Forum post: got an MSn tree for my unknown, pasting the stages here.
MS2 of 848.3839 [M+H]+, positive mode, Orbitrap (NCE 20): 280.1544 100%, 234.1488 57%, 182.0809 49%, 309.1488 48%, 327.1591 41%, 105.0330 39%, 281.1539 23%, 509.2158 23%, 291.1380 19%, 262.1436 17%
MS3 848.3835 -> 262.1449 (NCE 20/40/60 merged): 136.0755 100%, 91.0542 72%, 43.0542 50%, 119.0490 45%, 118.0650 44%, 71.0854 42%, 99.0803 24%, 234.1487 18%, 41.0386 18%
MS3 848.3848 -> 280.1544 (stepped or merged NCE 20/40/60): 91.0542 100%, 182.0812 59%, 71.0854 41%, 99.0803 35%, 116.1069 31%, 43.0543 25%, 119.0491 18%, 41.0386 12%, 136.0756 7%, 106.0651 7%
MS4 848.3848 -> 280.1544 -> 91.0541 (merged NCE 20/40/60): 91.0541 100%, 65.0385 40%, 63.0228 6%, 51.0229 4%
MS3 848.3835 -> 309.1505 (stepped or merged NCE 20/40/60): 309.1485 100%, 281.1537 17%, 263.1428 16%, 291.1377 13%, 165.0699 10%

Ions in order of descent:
C46H58NO14+ -(C31H38O11)-> C15H20NO3+
C46H58NO14+ -(C31H36O10)-> C15H22NO4+ -(C8H15NO4)-> C7H7+
Best-fit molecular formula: C46H57NO14. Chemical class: Lipids and lipid-like molecules / Prenol lipids. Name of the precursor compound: Taxol C. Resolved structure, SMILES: CCCCCC(=O)NC(c1ccccc1)C(O)C(=O)OC1CC2(O)C(OC(=O)c3ccccc3)C3C4(OC(C)=O)COC4CC(O)C3(C)C(=O)C(OC(C)=O)C(=C1C)C2(C)C. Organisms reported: Taxus cuspidata, Taxus baccata, Taxus wallichiana and 1 more.
